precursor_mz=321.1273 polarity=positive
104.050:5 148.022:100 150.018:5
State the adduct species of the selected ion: [M+H]+. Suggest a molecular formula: C16H20N2O3S. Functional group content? amide; benzene ring; morpholine; thiazole. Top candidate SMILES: CCC1CN(C(=O)COCc2nc3ccccc3s2)CCO1. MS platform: Bruker timsTOF Pro 2. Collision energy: 40 eV. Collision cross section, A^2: 175.7.
